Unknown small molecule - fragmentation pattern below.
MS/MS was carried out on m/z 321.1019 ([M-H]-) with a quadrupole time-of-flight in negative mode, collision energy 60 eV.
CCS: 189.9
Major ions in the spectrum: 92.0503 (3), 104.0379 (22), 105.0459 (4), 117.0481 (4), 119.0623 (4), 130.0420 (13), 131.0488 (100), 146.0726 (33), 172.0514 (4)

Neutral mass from [M-H]-: 321.1019 + 1.0073 = 322.1092 Da.
Filtering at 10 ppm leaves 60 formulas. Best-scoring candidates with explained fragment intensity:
C16H19ClN2O3 +2.3 ppm, 100%
C14H18N4O3S -2.4 ppm, 100%
C15H19N2O4P +2.9 ppm, 100%
Tie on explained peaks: C14H18N4O3S vs C16H19ClN2O3. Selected C14H18N4O3S at -2.4 ppm, RDBE 8.
Assign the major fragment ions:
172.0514 C9H6N3O-, loss of C5H11NO2S
146.0726 C8H8N3-, loss of C6H9NO3S
130.0420 C7H4N3-, loss of C7H13NO3S
119.0623 C7H7N2-, loss of C7H10N2O3S
105.0459 C6H5N2-, loss of C8H12N2O3S
104.0379 C6H4N2-, loss of C8H13N2O3S
Bond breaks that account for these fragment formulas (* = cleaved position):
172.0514 *C(=O)c1c[nH]cc1-c1cnn(C)c1
146.0726 *c1c[nH]cc1-c1cnn(C)c1
130.0420 *c1c[nH]cc1-c1cnn(*)c1
The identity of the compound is CC1CN(C(=O)c2c[nH]cc2-c2cnn(C)c2)CCS1(=O)=O, formula C14H18N4O3S.
